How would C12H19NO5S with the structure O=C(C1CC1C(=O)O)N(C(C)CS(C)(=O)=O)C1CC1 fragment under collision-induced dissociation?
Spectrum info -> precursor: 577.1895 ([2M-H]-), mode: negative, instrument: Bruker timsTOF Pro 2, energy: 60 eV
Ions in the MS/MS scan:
Product m/z,rel. int.,label
168.0670,100,C8H10NO3-
124.0769,28,C7H10NO-
97.0656,8,C6H9O-
Collision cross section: 227.1
